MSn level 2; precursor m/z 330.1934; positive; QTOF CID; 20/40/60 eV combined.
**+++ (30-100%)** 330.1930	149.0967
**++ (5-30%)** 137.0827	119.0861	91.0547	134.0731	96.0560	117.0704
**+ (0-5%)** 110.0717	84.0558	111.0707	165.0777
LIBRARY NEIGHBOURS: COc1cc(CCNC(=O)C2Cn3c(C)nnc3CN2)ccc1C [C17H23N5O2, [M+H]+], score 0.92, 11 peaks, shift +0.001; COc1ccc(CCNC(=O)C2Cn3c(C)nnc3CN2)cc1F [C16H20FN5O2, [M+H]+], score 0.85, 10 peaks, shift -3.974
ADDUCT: [M+H]+
NEUTRAL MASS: 329.1852
FORMULA: C17H23N5O2
DIAGNOSTIC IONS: 91.0547 = benzyl/tropylium
RDBE: 9
SMILES: COc1ccc(C)cc1CCNC(=O)C1Cn2c(C)nnc2CN1
